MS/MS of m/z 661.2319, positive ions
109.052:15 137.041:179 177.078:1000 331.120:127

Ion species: [2M+H]+
What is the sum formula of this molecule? C16H15FN4O3
Which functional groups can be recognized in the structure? ester; benzene ring; pyrimidine; aryl fluoride
Name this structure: 2-{5-methyl-7-oxo-4H,7H-[1,2,4]triazolo[1,5-a]pyrimidin-6-yl}ethyl 4-fluoro-2-methylbenzoate
SMILES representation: Cc1cc(F)ccc1C(=O)OCCc1c(C)[nH]c2ncnn2c1=O
MS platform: Bruker timsTOF Pro 2
Energy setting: 40 eV
CCS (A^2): 238.6
